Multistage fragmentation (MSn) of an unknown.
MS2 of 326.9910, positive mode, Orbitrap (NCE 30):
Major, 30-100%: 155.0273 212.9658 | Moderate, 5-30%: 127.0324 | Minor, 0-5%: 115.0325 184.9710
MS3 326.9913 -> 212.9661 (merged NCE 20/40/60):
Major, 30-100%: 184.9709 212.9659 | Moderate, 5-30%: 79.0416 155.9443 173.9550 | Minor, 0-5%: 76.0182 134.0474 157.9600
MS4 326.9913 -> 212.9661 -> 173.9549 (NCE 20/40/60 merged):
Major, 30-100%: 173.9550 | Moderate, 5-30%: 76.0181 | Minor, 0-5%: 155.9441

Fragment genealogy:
C11H12BrN4OS+ -(C4H6N2S)-> C7H6BrN2O+ -(C2HN)-> C5H5BrNO+
{"adduct": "[M+H]+", "formula": "C11H11BrN4OS", "smiles": "Cn1ccnc1SCC(=O)Nc1ccc(Br)cn1"}
